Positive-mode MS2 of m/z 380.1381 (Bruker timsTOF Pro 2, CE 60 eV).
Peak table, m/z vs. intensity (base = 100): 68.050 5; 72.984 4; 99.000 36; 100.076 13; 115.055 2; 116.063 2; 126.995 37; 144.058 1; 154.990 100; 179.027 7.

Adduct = [M+H]+
Formula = C18H22ClN3O4
Smiles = COC1CC(c2nc(C)no2)N(C(=O)c2cc(Cl)ccc2OC(C)C)C1
